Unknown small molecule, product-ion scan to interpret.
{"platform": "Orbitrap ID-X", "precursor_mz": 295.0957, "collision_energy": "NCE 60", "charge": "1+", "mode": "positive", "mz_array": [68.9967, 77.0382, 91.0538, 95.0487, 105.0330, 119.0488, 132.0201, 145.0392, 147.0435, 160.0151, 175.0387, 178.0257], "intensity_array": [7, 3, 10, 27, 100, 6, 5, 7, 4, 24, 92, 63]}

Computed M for [M+H]+: 295.0957 - 1.0073 = 294.0884
There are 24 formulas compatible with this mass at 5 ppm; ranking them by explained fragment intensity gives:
C8H12F2N6O4 -1.3 ppm, 98%
C18H14O4 -2.7 ppm, 98%
C9H16FN4O4P -3.0 ppm, 97%
C13H15ClN4O2 +0.2 ppm, 82%
Coverage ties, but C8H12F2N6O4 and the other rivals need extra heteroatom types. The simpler C18H14O4 is right (-2.7 ppm; RDBE 12).
Subformula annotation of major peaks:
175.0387 C10H7O3+, loss of C8H8O
160.0151 C9H4O3+, loss of C9H11O
132.0201 C8H4O2+, loss of C10H11O2
119.0488 C8H7O+, loss of C10H8O3
105.0330 C7H5O+, loss of C11H10O3; benzoyl
91.0538 C7H7+, loss of C11H8O4
68.9967 C3HO2+, loss of C15H14O2
Likely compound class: Phenylpropanoids and polyketides / Linear 1,3-diarylpropanoids
In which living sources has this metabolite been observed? Pongamia pinnata, Tephrosia purpurea, Tephrosia falciformis, Millettia sanagana and others
The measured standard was Pongamol (C18H14O4), SMILES COc1c(C(=O)CC(=O)c2ccccc2)ccc2occc12.
